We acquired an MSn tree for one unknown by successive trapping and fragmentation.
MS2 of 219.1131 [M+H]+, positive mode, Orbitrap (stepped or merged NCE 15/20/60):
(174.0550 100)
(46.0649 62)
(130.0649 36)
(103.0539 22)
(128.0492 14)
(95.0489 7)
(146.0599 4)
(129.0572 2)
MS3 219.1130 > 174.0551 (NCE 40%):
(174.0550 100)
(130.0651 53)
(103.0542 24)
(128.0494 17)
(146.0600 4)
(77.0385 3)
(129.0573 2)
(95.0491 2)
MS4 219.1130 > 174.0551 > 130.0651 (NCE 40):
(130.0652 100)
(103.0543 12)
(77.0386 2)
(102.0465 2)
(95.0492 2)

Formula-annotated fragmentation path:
C12H15N2O2+ -(C2H7N)-> C10H8NO2+ -(CO2)-> C9H8N+
Question: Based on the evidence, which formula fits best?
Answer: C12H14N2O2
Question: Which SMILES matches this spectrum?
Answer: c1[nH]c2ccc(C(=O)O)cc2c1CN(C)C
